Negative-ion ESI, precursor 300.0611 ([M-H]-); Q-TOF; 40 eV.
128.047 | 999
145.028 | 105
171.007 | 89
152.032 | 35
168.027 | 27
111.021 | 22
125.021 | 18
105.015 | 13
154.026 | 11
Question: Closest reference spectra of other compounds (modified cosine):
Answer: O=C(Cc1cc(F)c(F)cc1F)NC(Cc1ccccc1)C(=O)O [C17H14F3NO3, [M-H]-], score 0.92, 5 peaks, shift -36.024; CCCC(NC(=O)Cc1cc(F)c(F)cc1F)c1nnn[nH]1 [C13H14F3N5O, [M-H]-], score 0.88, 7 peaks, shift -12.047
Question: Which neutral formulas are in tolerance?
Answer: C9H12ClN7O3 (-2.1 ppm), C12H10F3N3O3 (+3.2 ppm), C11H21Cl2NO2S (+4.6 ppm); 48 CHNOPSFCl formulas within 10 ppm
Question: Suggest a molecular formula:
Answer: C12H10F3N3O3
Question: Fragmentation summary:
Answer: 171.007 C8H2F3O-; 152.032 C8H4F2N-; 145.028 C7H4F3-
Question: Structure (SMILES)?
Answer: CC(NC(=O)Cc1cc(F)c(F)cc1F)c1noc(O)n1
Question: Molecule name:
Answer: N-[1-(5-hydroxy-1,2,4-oxadiazol-3-yl)ethyl]-2-(2,4,5-trifluorophenyl)acetamide
